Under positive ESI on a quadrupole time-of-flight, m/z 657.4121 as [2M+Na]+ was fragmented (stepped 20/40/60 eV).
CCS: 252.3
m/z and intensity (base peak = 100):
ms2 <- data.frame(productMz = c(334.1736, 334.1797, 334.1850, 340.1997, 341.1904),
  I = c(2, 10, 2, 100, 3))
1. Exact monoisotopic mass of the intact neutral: 317.2103
2. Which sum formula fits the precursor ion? C36H54N6NaO4+
3. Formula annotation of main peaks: 340.1997 C18H27N3NaO2+
4. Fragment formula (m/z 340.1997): C18H27N3NaO2+
5. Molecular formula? C18H27N3O2
6. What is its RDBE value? 7
7. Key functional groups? alcohol; tertiary amine; benzene ring; pyrrolidine; imidazole
8. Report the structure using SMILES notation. c12ccccc1nc(C1CCCN1CC(O)COCC)n2CC
